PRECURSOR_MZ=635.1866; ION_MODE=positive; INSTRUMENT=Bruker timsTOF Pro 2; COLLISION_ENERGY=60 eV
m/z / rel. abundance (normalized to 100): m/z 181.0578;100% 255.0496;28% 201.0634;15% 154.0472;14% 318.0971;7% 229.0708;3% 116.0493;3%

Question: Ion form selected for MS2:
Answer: [2M+H]+
Question: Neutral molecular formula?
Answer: C12H11F4N5O
Question: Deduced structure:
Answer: O=C(NCCF)Nc1cn(-c2ccccc2C(F)(F)F)nn1
